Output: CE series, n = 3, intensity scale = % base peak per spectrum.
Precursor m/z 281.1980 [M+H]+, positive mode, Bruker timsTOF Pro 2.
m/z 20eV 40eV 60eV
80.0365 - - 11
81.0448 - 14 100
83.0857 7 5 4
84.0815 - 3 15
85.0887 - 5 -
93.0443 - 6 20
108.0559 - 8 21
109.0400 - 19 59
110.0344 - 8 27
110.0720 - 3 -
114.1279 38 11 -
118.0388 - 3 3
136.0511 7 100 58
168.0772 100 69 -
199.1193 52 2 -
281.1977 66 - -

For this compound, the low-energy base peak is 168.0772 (C7H10N3O2+) and the high-energy base peak is 81.0448 (C4H5N2+).
{"fragments": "199.1193 C8H15N4O2+; 168.0772 C7H10N3O2+; 136.0511 C6H6N3O+; 114.1279 C7H16N+; 110.0344 C4H4N3O+; 109.0400 C5H5N2O+; 108.0559 C5H6N3+; 93.0443 C5H5N2+", "formula": "C14H24N4O2", "smiles": "COCCn1cc(NC(=O)N(C)C(C)C2(C)CC2)cn1"}
